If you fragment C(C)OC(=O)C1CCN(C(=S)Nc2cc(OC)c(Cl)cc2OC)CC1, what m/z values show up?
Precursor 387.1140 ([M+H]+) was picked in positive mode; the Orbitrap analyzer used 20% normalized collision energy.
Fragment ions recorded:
112.0756; 8 (C6H10NO+)
126.0371; 2 (C6H8NS+)
154.0320; 2 (C7H8NOS+)
158.1174; 99 (C8H16NO2+)
200.0738; 100 (C9H14NO2S+)
230.0037; 3 (C9H9ClNO2S+)
387.1136; 12 (C17H24ClN2O4S+)
